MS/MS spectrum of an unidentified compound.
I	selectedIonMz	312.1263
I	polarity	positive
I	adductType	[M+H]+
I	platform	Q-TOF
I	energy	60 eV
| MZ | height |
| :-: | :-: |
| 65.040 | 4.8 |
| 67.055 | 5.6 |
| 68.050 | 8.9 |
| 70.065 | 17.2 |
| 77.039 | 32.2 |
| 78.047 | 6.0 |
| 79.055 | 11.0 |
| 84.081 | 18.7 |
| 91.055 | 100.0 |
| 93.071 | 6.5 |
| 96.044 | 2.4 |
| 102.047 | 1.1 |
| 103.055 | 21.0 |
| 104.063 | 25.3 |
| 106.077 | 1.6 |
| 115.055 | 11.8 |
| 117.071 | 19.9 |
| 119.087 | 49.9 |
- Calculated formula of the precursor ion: C15H22NO4S+
- Fragment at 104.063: C8H8+
- Are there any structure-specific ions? 77.039 = phenyl
- Formula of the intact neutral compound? C15H21NO4S
- Unsaturation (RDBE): 6
- What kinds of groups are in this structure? carboxylic acid; sulfonamide; benzene ring
- Resolved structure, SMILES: Cc1cc(C)c(S(=O)(=O)N(CCC(=O)O)C2CC2)c(C)c1
